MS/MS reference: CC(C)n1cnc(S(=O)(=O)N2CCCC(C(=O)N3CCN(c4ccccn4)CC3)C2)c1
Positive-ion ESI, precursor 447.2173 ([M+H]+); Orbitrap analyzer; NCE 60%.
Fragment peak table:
TALL | 191.049
MEDIUM | 149.001 121.076 70.065 164.118
SHORT | 112.075 178.097 157.043 109.076 87.001 147.091 114.996 69.044 110.060 111.091 284.107
